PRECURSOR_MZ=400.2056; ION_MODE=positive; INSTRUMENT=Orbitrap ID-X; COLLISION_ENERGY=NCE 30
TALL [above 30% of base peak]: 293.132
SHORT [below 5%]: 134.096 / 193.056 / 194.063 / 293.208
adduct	[M+H]+
formula	C22H29N3O2S
smiles	CC(C)NC(=O)CSc1ccccc1C(=O)N(C)CCN(C)c1ccccc1
